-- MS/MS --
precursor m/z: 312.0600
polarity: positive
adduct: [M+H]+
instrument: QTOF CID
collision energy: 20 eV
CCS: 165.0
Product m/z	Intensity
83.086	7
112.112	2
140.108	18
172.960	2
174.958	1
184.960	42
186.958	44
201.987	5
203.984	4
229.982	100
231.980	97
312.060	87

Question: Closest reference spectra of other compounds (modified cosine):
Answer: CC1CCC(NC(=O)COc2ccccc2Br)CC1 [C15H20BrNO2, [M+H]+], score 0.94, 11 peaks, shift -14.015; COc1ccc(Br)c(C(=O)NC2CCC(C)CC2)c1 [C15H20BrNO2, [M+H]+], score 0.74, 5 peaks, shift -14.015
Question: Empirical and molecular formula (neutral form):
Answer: C14H18BrNO2
Question: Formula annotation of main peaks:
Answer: 229.982 C8H9BrNO2+; 184.960 C7H6BrO+; 140.108 C8H14NO+
Question: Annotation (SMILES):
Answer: O=C(COc1ccccc1Br)NC1CCCCC1
